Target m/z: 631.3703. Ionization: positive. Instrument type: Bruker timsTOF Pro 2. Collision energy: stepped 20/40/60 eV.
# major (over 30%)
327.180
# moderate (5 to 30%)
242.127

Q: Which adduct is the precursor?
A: [2M+Na]+
Q: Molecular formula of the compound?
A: C16H24N4O2
Q: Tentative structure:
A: O=C(CC1COCCN1)Nc1cc(C2CC3CCC2C3)[nH]n1
Q: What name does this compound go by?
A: N-(5-{bicyclo[2.2.1]heptan-2-yl}-1H-pyrazol-3-yl)-2-(morpholin-3-yl)acetamide
